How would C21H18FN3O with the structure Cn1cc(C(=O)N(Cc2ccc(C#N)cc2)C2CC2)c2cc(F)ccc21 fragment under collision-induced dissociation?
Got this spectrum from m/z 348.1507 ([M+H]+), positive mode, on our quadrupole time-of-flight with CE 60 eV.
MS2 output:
75.0234;6 [C6H3+]  77.0387;2 [C6H5+]  89.0388;4 [C7H5+]  95.0294;2  101.0390;47 [C8H5+]  107.0292;3  116.0496;10 [C8H6N+]  121.0453;20  128.0499;26 [C9H6N+]  129.0483;6  146.0407;19 [C9H5FN+]  148.0562;100 [C9H7FN+]  161.0278;3 [C9H4FNO+]  176.0513;95 [C10H7FNO+]
CCS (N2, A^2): 187.5
